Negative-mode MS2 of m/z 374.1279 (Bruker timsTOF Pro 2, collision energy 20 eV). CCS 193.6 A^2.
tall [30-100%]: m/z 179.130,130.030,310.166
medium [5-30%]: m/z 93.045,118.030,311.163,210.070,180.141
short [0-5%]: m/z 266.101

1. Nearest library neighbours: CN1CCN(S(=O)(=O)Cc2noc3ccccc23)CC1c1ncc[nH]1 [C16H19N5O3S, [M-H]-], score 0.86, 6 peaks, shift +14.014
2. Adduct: [M-H]-
3. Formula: C17H21N5O3S
4. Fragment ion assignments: 210.070 C9H12N3OS-; 179.130 C9H15N4-; 130.030 C8H4NO-; 118.030 C7H4NO-; 93.045 C5H5N2-
5. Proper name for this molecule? 3-({[4-ethyl-3-(1H-imidazol-2-yl)piperazin-1-yl]sulfonyl}methyl)-1,2-benzoxazole
6. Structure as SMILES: CCN1CCN(S(=O)(=O)Cc2noc3ccccc23)CC1c1ncc[nH]1
